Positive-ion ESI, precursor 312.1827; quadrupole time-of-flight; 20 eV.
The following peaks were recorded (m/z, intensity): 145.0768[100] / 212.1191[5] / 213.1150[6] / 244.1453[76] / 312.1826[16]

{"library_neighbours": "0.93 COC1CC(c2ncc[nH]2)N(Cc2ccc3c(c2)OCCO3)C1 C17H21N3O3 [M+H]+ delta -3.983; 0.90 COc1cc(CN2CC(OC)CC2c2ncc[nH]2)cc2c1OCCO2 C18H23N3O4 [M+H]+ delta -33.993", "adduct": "[M+H]+", "candidate_formulas": "C9H23ClFN9 (+1.7 ppm), C17H21N5O (+2.6 ppm), C15H26N3O2P (-2.7 ppm), C16H26ClN3O (-3.3 ppm), C12H21F4N5 (+6.8 ppm); 20 CHNOPSFCl formulas within 10 ppm", "formula": "C17H21N5O", "fragments": "244.1453 C14H18N3O+, 212.1191 C13H14N3+, 145.0768 C9H9N2+", "smiles": "COC1CC(c2ncc[nH]2)N(Cc2ccc3c(c2)ncn3C)C1"}
